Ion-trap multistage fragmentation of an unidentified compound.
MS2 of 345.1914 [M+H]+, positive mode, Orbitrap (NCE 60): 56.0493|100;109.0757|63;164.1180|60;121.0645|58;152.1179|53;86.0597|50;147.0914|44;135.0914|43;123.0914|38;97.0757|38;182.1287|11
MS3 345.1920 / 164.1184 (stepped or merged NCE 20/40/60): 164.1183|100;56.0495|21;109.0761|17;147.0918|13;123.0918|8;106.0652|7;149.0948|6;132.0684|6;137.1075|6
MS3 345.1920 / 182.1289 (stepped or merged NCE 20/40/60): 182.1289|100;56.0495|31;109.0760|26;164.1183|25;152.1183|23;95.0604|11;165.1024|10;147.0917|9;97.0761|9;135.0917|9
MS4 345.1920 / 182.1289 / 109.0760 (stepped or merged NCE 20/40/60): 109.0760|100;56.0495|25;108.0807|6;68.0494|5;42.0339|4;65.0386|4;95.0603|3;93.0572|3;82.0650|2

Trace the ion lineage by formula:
C18H25N4O3+, minus C9H11NO3 gives C9H14N3+
C18H25N4O3+, minus C9H9NO2 gives C9H16N3O+, minus C3H7NO gives C6H9N2+
formula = C18H24N4O3
smiles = Cc1c(C2OCCC2NC(=O)NC(C)c2cccc(O)c2)cnn1C
